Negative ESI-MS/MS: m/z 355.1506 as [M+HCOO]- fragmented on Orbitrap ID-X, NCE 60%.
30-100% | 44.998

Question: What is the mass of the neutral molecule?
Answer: 310.1529
Question: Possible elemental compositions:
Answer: C15H22N2O5 (-1.5 ppm), C11H18F4N6 (-1.6 ppm), C21H20F2 (-2.9 ppm); 13 CHNOPSFCl formulas within 5 ppm
Question: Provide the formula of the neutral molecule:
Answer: C15H22N2O5
Question: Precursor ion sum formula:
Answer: C16H23N2O7-
Question: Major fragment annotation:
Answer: 44.998 CHO2-
Question: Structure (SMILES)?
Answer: COC(=O)C1CC(O)CN1C(=O)C(c1cc(C)no1)C(C)C
